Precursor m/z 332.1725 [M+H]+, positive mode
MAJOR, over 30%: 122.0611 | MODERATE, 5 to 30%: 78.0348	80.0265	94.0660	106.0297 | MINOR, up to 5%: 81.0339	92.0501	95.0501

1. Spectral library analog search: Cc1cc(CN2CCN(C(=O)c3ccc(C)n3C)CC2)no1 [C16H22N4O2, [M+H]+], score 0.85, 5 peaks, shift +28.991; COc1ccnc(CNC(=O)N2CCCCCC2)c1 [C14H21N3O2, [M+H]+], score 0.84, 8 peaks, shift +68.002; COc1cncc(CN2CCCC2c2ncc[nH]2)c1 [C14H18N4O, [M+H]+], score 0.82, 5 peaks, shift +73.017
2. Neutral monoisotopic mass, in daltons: 331.1644
3. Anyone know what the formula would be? C16H21N5O3
4. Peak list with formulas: 122.0611 C7H8NO+, 106.0297 C6H4NO+, 78.0348 C5H4N+
5. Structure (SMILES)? Cc1noc(C2(NC(C)=O)CCN(Cc3ccc(OC)cn3)C2)n1
6. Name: N-{1-[(5-methoxypyridin-2-yl)methyl]-3-(3-methyl-1,2,4-oxadiazol-5-yl)pyrrolidin-3-yl}acetamide
7. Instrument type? Bruker timsTOF Pro 2
8. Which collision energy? 60 eV
9. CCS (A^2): 179.6
